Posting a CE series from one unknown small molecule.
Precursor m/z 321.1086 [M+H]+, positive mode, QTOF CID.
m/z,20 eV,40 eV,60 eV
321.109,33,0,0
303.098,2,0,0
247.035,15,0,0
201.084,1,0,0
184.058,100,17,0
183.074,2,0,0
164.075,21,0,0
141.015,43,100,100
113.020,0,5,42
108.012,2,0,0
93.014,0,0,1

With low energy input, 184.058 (C9H8F2NO+) is the prominent product ion; with high energy input, 141.015 (C7H3F2O+) is.
1. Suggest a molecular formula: C13H18F2N2O3S
2. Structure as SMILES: CCCCS(=O)(=O)NCCNC(=O)c1c(F)cccc1F
